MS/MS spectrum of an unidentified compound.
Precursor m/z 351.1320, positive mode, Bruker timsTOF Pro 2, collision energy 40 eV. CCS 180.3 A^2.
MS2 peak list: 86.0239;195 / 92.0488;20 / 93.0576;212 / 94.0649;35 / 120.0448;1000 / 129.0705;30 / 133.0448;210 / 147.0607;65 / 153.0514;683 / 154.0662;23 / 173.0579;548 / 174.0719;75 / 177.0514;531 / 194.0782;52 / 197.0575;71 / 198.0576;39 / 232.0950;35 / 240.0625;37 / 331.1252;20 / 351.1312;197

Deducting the [M+H]+ adduct from the precursor gives 351.1320 - 1.0073 = 350.1247 Da.
88 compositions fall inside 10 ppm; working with C18H17F3N2O2 (+1.5 ppm; RDBE 10).
Product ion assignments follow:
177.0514 C11H7F2+, loss of C7H11FN2O2
173.0579 C9H8F3+, loss of C9H10N2O2
153.0514 C9H7F2+, loss of C9H11FN2O2
120.0448 C7H6NO+, loss of C11H12F3NO
93.0576 C6H7N+, loss of C12H11F3NO2
These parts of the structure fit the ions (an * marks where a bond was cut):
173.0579 *CC(*)c1ccccc1C(F)(F)F
120.0448 *C(=O)Cc1ccncc1
93.0576 *Cc1ccncc1
We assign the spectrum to 1-{4-hydroxy-2-[2-(trifluoromethyl)phenyl]pyrrolidin-1-yl}-2-(pyridin-4-yl)ethan-1-one, formula C18H17F3N2O2, SMILES O=C(Cc1ccncc1)N1CC(O)CC1c1ccccc1C(F)(F)F.
